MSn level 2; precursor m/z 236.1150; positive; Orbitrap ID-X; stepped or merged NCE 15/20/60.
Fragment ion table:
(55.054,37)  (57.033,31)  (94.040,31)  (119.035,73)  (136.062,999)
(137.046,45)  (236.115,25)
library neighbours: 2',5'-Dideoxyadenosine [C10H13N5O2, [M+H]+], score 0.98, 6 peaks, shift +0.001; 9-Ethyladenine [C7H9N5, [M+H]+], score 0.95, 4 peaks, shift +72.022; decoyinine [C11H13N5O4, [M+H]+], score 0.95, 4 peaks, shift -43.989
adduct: [M+H]+
neutral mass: 235.1069
candidate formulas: C7H14FN5O3 (-1.5 ppm), C10H13N5O2 (+3.4 ppm), C8H18N3O3P (-3.6 ppm), C9H18ClN3O2 (-4.4 ppm)
formula: C10H13N5O2
smiles: c12ncn(C3CCC(CO)O3)c1ncnc2N
name: 2',3'-Dideoxyadenosine
